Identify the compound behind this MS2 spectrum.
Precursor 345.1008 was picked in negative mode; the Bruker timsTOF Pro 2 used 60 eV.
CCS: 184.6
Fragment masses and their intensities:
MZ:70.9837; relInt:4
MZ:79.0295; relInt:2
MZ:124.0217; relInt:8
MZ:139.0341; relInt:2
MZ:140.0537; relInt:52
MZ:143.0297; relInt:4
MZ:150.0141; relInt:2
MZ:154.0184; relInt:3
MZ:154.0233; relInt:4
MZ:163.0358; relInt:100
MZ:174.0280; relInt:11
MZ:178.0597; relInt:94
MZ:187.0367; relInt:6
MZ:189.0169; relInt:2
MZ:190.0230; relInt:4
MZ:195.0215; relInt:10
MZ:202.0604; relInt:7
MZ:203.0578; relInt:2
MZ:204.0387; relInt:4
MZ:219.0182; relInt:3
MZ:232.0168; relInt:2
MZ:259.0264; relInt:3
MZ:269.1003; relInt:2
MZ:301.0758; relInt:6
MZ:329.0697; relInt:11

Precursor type [M-H]-; M(neutral) = 345.1008 + 1.0073 = 346.1081 Da.
Note: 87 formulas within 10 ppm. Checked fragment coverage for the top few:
C14H17F3N4OS +1.6 ppm, 99%
C12H14N10OS +2.3 ppm, 100%
C10H19N8O2PS -2.5 ppm, 99%
Although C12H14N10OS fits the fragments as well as C14H17F3N4OS does, the formula is C14H17F3N4OS (+1.6 ppm, RDBE 7).
Formulas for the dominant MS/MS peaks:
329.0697 C13H12F3N4OS-, loss of CH4
301.0758 C12H12F3N4S-, loss of C2H4O
190.0230 C6H3F3N3O-, loss of C8H13NS
178.0597 C6H7F3N3-, loss of C8H9NOS
174.0280 C6H3F3N3-, loss of C8H13NOS
140.0537 C7H10NS-, loss of C7H6F3N3O
124.0217 C6H6NS-, loss of C8H10F3N3O
Fragments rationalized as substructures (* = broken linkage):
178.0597 *Nc1c(C)c(C(F)(F)F)nn1C
140.0537 *c1csc(C(C)(C)C)n1
With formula C14H17F3N4OS, the structure that explains the spectrum is Cc1c(C(F)(F)F)nn(C)c1NC(=O)c1csc(C(C)(C)C)n1.
